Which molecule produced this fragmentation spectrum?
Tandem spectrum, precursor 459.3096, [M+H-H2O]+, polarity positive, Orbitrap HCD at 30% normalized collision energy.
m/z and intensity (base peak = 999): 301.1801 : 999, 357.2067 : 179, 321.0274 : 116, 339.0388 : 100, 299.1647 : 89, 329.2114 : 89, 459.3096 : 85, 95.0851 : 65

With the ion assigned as [M+H-H2O]+, the free molecule has mass 459.3096 + 17.0033 = 476.3129.
The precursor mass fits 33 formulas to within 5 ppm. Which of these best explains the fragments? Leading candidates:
C18H42F2N6O6 -1.1 ppm, 83%
C26H46F2O3S -1.4 ppm, 83%
C28H44O6 -1.9 ppm, 83%
Equal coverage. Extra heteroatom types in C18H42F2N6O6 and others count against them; C28H44O6 stands (-1.9 ppm, RDBE 7).
Can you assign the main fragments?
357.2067 C22H29O4+, loss of C6H14O
329.2114 C21H29O3+, loss of C7H14O2
301.1801 C19H25O3+, loss of C9H18O2
299.1647 C19H23O3+, loss of C9H20O2
95.0851 C7H11+, loss of C21H32O5
Q: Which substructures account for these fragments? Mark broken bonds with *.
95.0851 *C(*)CC(=C)C(C)C
Result: Ergosta-7,24(28)-dien-6-one, 2,3,14,20,22-pentahydroxy-, (2beta,3beta,5beta,22R)- | C28H44O6 | C=C(CC(O)C(C)(O)C1CCC2(O)C3=CC(=O)C4CC(O)C(O)CC4(C)C3CCC12C)C(C)C
Remember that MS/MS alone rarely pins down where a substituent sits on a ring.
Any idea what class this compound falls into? Lipids and lipid-like molecules > Steroids and steroid derivatives > Bile acids, alcohols and derivatives
What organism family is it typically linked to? Polyporaceae
